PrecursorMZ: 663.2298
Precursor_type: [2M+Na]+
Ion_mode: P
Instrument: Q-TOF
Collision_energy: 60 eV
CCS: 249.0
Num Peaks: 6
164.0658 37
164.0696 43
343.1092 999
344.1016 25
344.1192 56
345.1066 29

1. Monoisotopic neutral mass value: 320.1195
2. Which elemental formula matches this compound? C16H20N2O3S
3. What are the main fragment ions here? 164.0696 C9H10NO2+
4. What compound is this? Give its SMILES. O=C(O)C1CCCN(CC(=O)N2CCSc3ccccc32)C1
5. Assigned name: 1-[2-(3,4-dihydro-2H-1,4-benzothiazin-4-yl)-2-oxoethyl]piperidine-3-carboxylic acid
